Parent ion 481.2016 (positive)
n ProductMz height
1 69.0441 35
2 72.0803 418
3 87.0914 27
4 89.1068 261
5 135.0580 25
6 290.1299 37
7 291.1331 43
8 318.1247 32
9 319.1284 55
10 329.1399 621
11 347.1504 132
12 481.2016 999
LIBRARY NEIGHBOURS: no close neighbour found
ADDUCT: [M+H]+
FORMULA: C24H28N6O3S
SMILES: c1(Oc2ccc3[nH]c(C)cc3c2)ccnc(Nc2cccc(CS(=O)(=O)NCCN(C)C)c2)n1
NAME: Sulfatinib
INSTRUMENT: Orbitrap ID-X
COLLISION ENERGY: NCE 20
